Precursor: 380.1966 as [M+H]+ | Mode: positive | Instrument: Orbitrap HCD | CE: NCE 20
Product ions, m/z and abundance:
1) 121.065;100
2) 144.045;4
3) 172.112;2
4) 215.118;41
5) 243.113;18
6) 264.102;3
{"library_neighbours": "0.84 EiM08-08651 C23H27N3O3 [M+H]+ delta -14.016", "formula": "C22H25N3O3", "fragments": "243.113 C14H15N2O2+, 215.118 C13H15N2O+, 144.045 C9H6NO+, 121.065 C8H9O+", "smiles": "O(C)c1ccc(CNC(=O)C(NC(=O)c2cc3ccccc3[nH]2)C(C)C)cc1", "name": "EiM08-08769"}
